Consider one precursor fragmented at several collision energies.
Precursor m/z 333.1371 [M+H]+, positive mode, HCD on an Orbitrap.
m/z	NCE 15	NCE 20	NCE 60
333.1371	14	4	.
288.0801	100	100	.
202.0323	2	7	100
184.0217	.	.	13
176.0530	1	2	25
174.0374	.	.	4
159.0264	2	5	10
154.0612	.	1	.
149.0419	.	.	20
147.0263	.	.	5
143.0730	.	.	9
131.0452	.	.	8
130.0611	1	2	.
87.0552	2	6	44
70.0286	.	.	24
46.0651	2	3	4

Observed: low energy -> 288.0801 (C14H14N3O2S+) base peak; high energy -> 202.0323 (C11H8NOS+) base peak.
1. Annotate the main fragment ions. 288.0801 C14H14N3O2S+; 202.0323 C11H8NOS+; 184.0217 C11H6NS+; 176.0530 C10H10NS+; 159.0264 C10H7S+; 149.0419 C9H9S+; 87.0552 C3H7N2O+; 70.0286 C3H4NO+
2. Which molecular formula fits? C16H20N4O2S
3. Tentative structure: CN(C)C(CNC(=O)N1CCNC1=O)c1csc2ccccc12
